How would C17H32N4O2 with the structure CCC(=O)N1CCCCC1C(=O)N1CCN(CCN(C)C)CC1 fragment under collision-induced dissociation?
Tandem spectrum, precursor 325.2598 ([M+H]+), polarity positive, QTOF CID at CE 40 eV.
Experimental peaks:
strong (>30%): 84.081 140.108
medium (5-30%): 168.103
